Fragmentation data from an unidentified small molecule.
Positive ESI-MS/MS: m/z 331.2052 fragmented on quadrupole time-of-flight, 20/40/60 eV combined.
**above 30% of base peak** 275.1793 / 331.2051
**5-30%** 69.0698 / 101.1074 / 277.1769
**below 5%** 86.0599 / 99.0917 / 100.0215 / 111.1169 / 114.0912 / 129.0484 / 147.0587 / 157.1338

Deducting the [M+H]+ adduct from the precursor gives 331.2052 - 1.0073 = 330.1979 Da.
The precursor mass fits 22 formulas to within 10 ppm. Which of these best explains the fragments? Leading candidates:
C14H24F2N6O -0.1 ppm, 93%
C16H30N2O3S +0.6 ppm, 95%
C24H26O -1.3 ppm, 77%
C17H23FN6 +3.3 ppm, 89%
For C16H30N2O3S, m/z 129.0484 corresponds to C5H9N2S+; C14H24F2N6O offers no such fragment.
Fragment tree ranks C16H30N2O3S first (+0.6 ppm, RDBE 3).
Sub-formulas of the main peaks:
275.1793 C13H27N2O2S+, loss of C3H4O
157.1338 C8H17N2O+, loss of C8H14O2S
111.1169 C8H15+, loss of C8H16N2O3S
101.1074 C5H13N2+, loss of C11H18O3S
69.0698 C5H9+, loss of C11H22N2O3S
Q: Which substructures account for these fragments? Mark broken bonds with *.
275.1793 *N1CCCN(S(=O)(=O)CC2CCCC(C)C2)CC1
157.1338 *N1CCCN(C(=O)CC)CC1
111.1169 *CC1CCCC(C)C1
101.1074 *N1CCCN(*)CC1
Candidate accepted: C1CN(C(=O)CC)CCCN1S(=O)(=O)CC1CCCC(C)C1, C16H30N2O3S.
